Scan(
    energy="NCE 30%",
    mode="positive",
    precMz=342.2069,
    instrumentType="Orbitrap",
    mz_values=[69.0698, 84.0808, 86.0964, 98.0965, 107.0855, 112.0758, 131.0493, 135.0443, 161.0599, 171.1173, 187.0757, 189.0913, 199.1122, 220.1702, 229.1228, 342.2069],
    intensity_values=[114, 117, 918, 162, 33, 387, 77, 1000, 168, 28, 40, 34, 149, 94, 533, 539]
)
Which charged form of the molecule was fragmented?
[M+H]+
Precursor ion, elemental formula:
C21H28NO3+
Determine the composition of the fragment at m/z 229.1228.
C15H17O2+
What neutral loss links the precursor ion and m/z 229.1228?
C6H11NO
Characteristic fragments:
84.0808 = tetrahydropyridinium (piperidine type)
Proposed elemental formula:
C21H27NO3
What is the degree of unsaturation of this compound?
9
Ontology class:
Organoheterocyclic compounds > Benzodioxoles
What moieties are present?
amide; benzene ring; piperidine
State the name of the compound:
Pipernonaline
Structure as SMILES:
O=C(C=CCCCCC=Cc1ccc2c(c1)OCO2)N1CCCCC1
What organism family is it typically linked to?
Piperaceae
